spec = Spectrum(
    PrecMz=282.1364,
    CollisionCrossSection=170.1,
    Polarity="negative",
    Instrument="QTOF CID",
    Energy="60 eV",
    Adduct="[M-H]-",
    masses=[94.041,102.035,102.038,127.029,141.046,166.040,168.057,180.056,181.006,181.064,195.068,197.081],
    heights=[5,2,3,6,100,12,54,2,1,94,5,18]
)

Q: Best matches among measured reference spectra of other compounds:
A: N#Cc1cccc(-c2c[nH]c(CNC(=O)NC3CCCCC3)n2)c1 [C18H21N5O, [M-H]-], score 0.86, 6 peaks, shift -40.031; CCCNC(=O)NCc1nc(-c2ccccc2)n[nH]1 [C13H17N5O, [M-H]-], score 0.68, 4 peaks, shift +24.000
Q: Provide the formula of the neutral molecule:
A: C15H17N5O
Q: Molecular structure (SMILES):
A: CC(C)NC(=O)NCc1nc(-c2cccc(C#N)c2)c[nH]1
Q: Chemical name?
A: 1-{[4-(3-cyanophenyl)-1H-imidazol-2-yl]methyl}-3-(propan-2-yl)urea
